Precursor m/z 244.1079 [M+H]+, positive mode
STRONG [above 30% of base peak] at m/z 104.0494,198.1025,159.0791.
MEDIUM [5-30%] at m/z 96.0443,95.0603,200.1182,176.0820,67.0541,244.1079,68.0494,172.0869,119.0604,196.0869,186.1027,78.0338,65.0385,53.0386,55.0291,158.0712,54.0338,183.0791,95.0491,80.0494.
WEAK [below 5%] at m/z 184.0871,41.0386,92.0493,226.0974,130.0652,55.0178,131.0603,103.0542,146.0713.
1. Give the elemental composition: C13H13N3O2
2. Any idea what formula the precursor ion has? C13H14N3O2+
3. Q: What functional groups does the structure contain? carboxylic acid; benzene ring
4. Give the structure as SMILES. O=C(O)C1CCc2nnc(-c3ccccc3)n2C1
5. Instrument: Orbitrap ID-X
6. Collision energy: 60% (normalized)
